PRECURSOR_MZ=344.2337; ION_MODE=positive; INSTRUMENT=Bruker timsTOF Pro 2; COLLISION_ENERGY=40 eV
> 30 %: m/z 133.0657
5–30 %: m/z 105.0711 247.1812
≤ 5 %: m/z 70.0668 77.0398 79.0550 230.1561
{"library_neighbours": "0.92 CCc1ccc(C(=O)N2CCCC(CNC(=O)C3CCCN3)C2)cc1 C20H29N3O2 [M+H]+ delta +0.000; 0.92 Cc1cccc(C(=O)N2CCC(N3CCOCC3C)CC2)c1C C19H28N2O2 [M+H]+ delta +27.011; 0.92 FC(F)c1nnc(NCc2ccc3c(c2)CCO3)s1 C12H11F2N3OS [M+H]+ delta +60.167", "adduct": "[M+H]+", "neutral_mass": "343.2260", "formula": "C20H29N3O2", "fragments": "247.1812 C15H23N2O+; 133.0657 C9H9O+; 105.0711 C8H9+", "groups": "amide; secondary amine; benzene ring; piperidine; pyrrolidine", "smiles": "Cc1cccc(C(=O)N2CCCC(CNC(=O)C3CCCN3)C2)c1C"}
